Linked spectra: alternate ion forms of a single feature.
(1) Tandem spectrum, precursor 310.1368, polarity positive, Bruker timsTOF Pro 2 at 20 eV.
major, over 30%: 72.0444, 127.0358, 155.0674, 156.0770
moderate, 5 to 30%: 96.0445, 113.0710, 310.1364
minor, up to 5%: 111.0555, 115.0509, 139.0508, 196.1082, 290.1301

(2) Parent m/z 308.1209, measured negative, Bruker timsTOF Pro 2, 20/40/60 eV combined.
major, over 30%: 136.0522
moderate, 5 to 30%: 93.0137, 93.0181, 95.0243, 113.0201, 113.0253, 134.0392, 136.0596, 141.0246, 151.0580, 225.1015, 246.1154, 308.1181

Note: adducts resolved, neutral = 309.1295 from 310.1368 as [M+H]+; 309.1282 from 308.1209 as [M-H]-.
1. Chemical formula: C15H17F2N3O2
2. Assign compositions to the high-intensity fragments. from the [M+H]+ precursor, 156.0770 C6H10N3O2+; 155.0674 C9H9F2+; 127.0358 C7H5F2+; 113.0710 C5H9N2O+; 96.0445 C5H6NO+
3. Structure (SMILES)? CCC(NC(=O)NCc1cc(C)no1)c1ccc(F)cc1F
4. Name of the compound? 1-[1-(2,4-difluorophenyl)propyl]-3-[(3-methyl-1,2-oxazol-5-yl)methyl]urea
